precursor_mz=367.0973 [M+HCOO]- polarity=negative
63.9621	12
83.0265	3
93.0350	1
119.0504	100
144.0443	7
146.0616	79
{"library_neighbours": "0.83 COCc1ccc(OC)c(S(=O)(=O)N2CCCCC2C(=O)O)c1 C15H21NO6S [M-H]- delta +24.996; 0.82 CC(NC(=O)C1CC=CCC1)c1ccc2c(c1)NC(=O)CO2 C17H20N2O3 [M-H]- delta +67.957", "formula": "C15H18N2O4S", "fragments": "146.0616 C9H8NO-, 144.0443 C9H6NO-, 119.0504 C8H7O-, 83.0265 C3H3N2O-, 63.9621 O2S-", "smiles": "O=C(NCc1cc2ccccc2o1)NCC1CCS(=O)(=O)C1", "name": "1-[(1-benzofuran-2-yl)methyl]-3-[(1,1-dioxo-1lambda6-thiolan-3-yl)methyl]urea", "instrument": "Bruker timsTOF Pro 2", "collision_energy": "60 eV", "ccs": "189.6"}
